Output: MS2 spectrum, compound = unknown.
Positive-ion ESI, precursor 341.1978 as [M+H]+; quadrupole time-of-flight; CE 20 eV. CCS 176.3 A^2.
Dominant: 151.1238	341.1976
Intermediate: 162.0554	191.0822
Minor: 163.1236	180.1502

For [M+H]+ the neutral molecule weighs 341.1978 - 1.0073 = 340.1905.
The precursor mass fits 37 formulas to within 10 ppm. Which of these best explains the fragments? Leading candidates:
C12H24N10S -0.3 ppm, 100%
C16H25FN4O3 -1.6 ppm, 100%
C19H24N4O2 +1.8 ppm, 100%
C14H25ClN8 +4.3 ppm, 100%
Same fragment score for C19H24N4O2 and C12H24N10S; reported formula C19H24N4O2 (error +1.8 ppm, RDBE 10).
Diagnostic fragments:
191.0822 C10H11N2O2+, loss of C9H14N2
163.1236 C10H15N2+, loss of C9H10N2O2
162.0554 C9H8NO2+, loss of C10H17N3
151.1238 C9H15N2+, loss of C10H10N2O2
Fragment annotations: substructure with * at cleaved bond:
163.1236 *CCc1c(C*)nc(C(C)C)n1C
162.0554 *Cc1nc(-c2ccco2)oc1C
So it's Cc1oc(-c2ccco2)nc1CN1CCc2c(nc(C(C)C)n2C)C1, which fits C19H24N4O2.
